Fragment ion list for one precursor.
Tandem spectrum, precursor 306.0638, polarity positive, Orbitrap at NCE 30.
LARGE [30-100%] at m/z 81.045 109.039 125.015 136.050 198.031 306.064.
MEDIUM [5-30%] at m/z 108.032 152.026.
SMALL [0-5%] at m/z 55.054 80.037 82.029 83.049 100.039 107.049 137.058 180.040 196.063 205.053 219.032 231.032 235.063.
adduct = [M+H]+
formula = C14H12ClN3O3
smiles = O=C(O)CN(Cc1ccc(Cl)cc1)C(=O)c1ccnnc1
